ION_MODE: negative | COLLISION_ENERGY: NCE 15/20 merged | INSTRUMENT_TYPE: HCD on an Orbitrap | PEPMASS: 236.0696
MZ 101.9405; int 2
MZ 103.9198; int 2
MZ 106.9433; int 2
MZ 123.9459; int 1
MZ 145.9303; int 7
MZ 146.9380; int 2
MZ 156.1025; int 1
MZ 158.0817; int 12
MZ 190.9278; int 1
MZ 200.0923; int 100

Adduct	[M+Cl]-
Formula	C9H15NO4
Precursor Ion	C9H15ClNO4-
Fragments	200.0923 C9H14NO4-, 158.0817 C7H12NO3-
Smiles	CC(=O)NC(C(=O)O)C1CCOCC1
